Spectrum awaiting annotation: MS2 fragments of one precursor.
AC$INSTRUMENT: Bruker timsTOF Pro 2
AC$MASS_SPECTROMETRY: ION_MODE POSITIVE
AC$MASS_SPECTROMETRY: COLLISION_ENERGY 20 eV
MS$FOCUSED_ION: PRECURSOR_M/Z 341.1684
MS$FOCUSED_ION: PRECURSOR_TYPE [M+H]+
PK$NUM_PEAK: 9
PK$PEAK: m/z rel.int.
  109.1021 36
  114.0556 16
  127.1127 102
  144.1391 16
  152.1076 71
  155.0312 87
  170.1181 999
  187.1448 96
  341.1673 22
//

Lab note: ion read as [M+H]+, so M = 341.1684 - 1.0073 = 340.1611 Da.
Taking C17H22F2N2O3 from the 45 candidates at 10 ppm (+3.7 ppm error, RDBE 7).
Product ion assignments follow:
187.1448 C9H19N2O2+, loss of C8H4F2O
170.1181 C9H16NO2+, loss of C8H7F2NO
155.0312 C8H5F2O+, loss of C9H18N2O2
127.1127 C8H15O+, loss of C9H8F2N2O2
109.1021 C8H13+, loss of C9H10F2N2O3
Candidate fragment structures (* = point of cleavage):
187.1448 *NC(=O)NCCCC1CCCCO1
170.1181 *C(=O)NCCCC1CCCCO1
155.0312 *C1COc2cc(F)cc(F)c21
127.1127 *CCCC1CCCCO1
Identified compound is 3-(4,6-difluoro-2,3-dihydro-1-benzofuran-3-yl)-1-[3-(oxan-2-yl)propyl]urea; C17H22F2N2O3; O=C(NCCCC1CCCCO1)NC1COc2cc(F)cc(F)c21
